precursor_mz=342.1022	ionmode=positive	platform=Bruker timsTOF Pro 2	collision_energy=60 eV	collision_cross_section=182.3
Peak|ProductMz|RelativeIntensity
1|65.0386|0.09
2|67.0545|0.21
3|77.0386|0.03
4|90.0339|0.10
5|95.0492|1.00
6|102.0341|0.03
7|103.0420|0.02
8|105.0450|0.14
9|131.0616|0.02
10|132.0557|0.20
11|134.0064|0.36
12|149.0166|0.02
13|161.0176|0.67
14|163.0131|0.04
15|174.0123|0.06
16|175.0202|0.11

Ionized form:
[M+H]+
Neutral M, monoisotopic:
341.0946
Ion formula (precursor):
C16H16N5O2S+
Q: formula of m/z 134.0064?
C7H4NS+
To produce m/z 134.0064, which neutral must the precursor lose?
C9H12N4O2
Are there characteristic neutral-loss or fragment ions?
77.0386 = phenyl
Best-fit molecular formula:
C16H15N5O2S
Deduced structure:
CC(NC(=O)CSc1nnc2[nH]c3ccccc3n12)c1ccco1
